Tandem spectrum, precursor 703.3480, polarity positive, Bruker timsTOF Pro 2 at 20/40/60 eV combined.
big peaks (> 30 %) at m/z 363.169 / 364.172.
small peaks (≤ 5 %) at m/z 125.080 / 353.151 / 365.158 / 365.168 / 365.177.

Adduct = [2M+Na]+
Formula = C20H24N2O3
Fragments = 363.169 C20H24N2NaO3+
